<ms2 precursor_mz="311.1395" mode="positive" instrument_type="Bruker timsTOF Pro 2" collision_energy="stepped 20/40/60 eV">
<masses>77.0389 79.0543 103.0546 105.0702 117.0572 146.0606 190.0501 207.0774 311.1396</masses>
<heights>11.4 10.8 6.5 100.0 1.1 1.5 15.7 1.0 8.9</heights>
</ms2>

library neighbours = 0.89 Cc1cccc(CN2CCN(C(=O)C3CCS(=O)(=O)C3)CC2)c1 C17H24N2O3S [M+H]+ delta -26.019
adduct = [M+H]+
candidate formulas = C18H18N2O3 (+1.6 ppm), C15H25ClF2S (-3.7 ppm), C10H22N4O5S (+3.7 ppm), C13H19ClN6O (+4.3 ppm); 39 CHNOPSFCl formulas within 10 ppm
formula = C18H18N2O3
groups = amide; carbamate; benzene ring
smiles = Cc1ccc(CNC(=O)c2ccc(N3CCOC3=O)cc2)cc1
